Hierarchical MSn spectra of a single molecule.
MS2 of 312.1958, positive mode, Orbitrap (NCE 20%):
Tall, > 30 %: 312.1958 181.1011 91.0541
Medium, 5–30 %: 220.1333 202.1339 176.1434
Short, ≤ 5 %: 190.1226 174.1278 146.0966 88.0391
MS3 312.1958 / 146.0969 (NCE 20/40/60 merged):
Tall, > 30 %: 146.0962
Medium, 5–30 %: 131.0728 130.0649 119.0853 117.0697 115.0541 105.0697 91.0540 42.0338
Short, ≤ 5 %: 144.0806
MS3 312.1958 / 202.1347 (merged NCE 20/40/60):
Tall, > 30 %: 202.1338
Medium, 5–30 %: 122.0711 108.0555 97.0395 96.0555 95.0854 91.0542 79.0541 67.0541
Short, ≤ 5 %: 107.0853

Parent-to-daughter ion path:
C20H26NO2+, minus C10H14O2 gives C10H12N+
C20H26NO2+, minus C6H8NO gives C14H18O+
Identify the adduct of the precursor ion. [M+H]+. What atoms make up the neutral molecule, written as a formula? C20H25NO2. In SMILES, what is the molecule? c1ccccc1CN(Cc1ccccc1)C(CC(C)C)C(=O)O. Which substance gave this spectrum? N,N-dibenzylleucine.
